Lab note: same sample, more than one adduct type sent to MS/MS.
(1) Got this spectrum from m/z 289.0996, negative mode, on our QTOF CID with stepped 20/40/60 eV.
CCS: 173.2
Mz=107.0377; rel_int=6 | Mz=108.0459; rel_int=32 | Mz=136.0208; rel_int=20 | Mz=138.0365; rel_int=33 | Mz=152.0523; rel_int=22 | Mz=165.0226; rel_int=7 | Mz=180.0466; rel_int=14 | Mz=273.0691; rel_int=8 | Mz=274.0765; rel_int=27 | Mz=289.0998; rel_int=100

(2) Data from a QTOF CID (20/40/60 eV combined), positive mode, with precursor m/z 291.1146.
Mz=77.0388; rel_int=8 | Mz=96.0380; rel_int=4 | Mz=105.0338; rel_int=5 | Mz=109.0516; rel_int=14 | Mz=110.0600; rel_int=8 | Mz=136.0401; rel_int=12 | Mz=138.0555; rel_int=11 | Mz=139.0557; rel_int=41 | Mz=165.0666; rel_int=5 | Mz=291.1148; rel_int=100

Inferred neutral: 290.1069 from 289.0996 as [M-H]-; 290.1073 from 291.1146 as [M+H]+
Question: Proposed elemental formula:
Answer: C15H15FN2O3
Question: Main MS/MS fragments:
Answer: from the [M+H]+ precursor, 139.0557 C8H8FO+; 110.0600 C6H8NO+; 109.0516 C6H7NO+; 105.0338 C7H5O+; 77.0388 C6H5+
Question: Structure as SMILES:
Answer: Cn1cc(C(=O)NCc2ccc(OC)c(F)c2)ccc1=O
